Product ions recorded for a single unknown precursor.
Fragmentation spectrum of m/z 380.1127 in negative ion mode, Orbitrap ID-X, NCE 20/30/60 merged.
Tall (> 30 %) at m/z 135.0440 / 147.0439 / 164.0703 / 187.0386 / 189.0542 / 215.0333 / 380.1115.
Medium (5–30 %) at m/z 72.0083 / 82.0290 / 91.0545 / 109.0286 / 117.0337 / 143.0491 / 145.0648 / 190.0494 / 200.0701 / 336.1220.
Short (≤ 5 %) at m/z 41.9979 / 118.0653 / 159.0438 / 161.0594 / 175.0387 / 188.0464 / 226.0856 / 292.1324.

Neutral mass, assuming [M-H]-: 380.1127 + 1.0073 = 381.1200 Da.
Formula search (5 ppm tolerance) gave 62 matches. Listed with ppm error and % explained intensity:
C15H20N5O5P -0.6 ppm, 96%
C14H16FN7O5 +0.7 ppm, 96%
C19H21F2NO3S -2.7 ppm, 100%
C21H19NO6 -3.3 ppm, 100%
Fragment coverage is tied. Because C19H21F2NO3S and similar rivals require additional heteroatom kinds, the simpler C21H19NO6 is chosen (-3.3 ppm; RDBE 13).
Working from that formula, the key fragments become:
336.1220 C20H18NO4-, loss of carbon dioxide (CO2)
215.0333 C12H7O4-, loss of C9H11NO2
200.0701 C12H10NO2-, loss of C9H8O4
189.0542 C11H9O3-, loss of C10H9NO3
187.0386 C11H7O3-, loss of C10H11NO3
164.0703 C9H10NO2-, loss of C12H8O4
147.0439 C9H7O2-, loss of C12H11NO4
135.0440 C8H7O2-, loss of C13H11NO4
82.0290 C4H4NO-, loss of C17H14O5
Pieces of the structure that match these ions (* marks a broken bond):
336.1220 *C(Cc1ccccc1)NC(=O)Cc1c(C)c2ccc(O)cc2oc1=O
215.0333 *C(=O)Cc1c(C)c2ccc(O)cc2oc1=O
189.0542 *Cc1c(C)c2ccc(O)cc2oc1=O
187.0386 *Cc1c(C)c2ccc(O)cc2oc1=O
Chemical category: Organic acids and derivatives / Carboxylic acids and derivatives
The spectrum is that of EiM07-28439, C21H19NO6, SMILES Cc1c(CC(=O)NC(Cc2ccccc2)C(=O)O)c(=O)oc2cc(O)ccc12.
